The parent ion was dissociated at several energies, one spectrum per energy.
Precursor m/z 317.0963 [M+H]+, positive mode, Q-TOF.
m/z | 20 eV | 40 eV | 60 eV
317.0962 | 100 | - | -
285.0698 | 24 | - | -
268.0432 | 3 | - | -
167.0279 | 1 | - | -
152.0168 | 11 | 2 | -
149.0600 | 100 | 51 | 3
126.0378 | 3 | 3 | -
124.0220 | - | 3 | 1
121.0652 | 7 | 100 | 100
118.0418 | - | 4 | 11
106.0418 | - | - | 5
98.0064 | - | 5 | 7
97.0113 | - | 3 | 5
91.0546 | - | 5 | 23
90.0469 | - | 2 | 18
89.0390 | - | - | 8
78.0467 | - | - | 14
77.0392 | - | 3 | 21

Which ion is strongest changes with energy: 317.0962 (C16H17N2O3S+) at the low end, 121.0652 (C8H9O+) at the high end.
1. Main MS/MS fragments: 285.0698 C15H13N2O2S+, 152.0168 C7H6NOS+, 149.0600 C9H9O2+, 121.0652 C8H9O+, 118.0418 C8H6O+, 91.0546 C7H7+, 90.0469 C7H6+, 78.0467 C6H6+
2. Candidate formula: C16H16N2O3S
3. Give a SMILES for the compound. C(=O)(NCc1ccc(C(=O)OC)cc1)c1scnc1C1CC1
4. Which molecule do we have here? methyl 4-{[(4-cyclopropyl-1,3-thiazol-5-yl)formamido]methyl}benzoate
